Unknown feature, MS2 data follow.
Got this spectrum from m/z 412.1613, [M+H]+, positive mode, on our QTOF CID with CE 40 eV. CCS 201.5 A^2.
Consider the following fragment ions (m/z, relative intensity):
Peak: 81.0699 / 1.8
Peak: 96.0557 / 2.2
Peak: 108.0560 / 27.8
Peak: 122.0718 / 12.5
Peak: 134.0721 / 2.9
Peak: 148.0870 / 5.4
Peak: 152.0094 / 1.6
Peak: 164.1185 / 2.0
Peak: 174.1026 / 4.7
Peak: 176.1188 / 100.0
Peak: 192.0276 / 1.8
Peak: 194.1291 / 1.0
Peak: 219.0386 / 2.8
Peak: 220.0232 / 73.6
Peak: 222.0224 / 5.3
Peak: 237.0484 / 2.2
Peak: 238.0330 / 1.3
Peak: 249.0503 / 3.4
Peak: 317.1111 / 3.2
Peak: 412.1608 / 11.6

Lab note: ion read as [M+H]+, so M = 412.1613 - 1.0073 = 411.1540 Da.
Within 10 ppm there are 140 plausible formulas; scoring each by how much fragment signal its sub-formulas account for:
C18H23F2N5O2S -0.1 ppm, 99%
C19H25NO9 +2.7 ppm, 100%
C21H22FN5OS +2.7 ppm, 100%
C19H25NO9 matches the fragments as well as C21H22FN5OS; still, the formula is C21H22FN5OS (+2.7 ppm, RDBE 13).
Top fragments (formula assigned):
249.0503 C12H10FN2OS+, loss of C9H13N3
220.0232 C11H7FNOS+, loss of C10H16N4
174.1026 C10H12N3+, loss of C11H11FN2OS
148.0870 C8H10N3+, loss of C13H13FN2OS
122.0718 C6H8N3+, loss of C15H15FN2OS
108.0560 C5H6N3+, loss of C16H17FN2OS
Assign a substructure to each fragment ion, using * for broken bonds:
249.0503 *CNC(=O)c1csc(Cc2ccccc2F)n1
220.0232 *C(=O)c1csc(Cc2ccccc2F)n1
174.1026 *CC1CCN(c2ncccn2)CC1
148.0870 *CCN(CC*)c1ncccn1
With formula C21H22FN5OS, the structure that explains the spectrum is O=C(NCC1CCN(c2ncccn2)CC1)c1csc(Cc2ccccc2F)n1.
